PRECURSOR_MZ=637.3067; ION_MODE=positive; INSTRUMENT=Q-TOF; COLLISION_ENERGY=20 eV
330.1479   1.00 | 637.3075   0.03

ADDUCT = [2M+Na]+
FORMULA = C17H22FNO3
PRECURSOR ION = C34H44F2N2NaO6+
